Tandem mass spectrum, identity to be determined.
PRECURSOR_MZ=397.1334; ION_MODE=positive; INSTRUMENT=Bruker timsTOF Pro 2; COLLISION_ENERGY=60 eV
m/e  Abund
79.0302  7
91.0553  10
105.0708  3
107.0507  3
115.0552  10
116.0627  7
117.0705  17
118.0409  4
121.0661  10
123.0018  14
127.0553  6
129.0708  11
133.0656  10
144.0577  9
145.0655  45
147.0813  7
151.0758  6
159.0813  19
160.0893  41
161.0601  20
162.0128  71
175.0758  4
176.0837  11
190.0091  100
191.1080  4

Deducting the [M+H]+ adduct from the precursor gives 397.1334 - 1.0073 = 396.1261 Da.
10 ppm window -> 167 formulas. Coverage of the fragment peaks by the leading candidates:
C13H20N10OS2 -0.4 ppm, 100%
C14H19F3N4O6 +1.1 ppm, 100%
C20H20N4O3S +1.3 ppm, 100%
C15H15F3N8O2 -2.2 ppm, 100%
NOTE: C20H20N4O3S and C13H20N10OS2 tie on coverage -> reporting C20H20N4O3S (+1.3 ppm, RDBE 13)
Can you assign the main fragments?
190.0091 C8H4N3OS+, loss of C12H17NO2
162.0128 C7H4N3S+, loss of C13H17NO3
161.0601 C10H9O2+, loss of C10H12N4OS
159.0813 C11H11O+, loss of C9H10N4O2S
145.0655 C10H9O+, loss of C10H12N4O2S
129.0708 C10H9+, loss of C10H12N4O3S
123.0018 C5H3N2S+, loss of C15H18N2O3
117.0705 C9H9+, loss of C11H12N4O3S
115.0552 C9H7+, loss of C11H14N4O3S
Substructures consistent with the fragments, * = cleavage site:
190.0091 *C(=O)c1csc(-c2ncccn2)n1
162.0128 *c1csc(-c2ncccn2)n1
161.0601 *CC(*)c1ccc(OC)c(OC)c1
Result: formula C20H20N4O3S, SMILES COc1ccc(C2CCCN2C(=O)c2csc(-c3ncccn3)n2)cc1OC
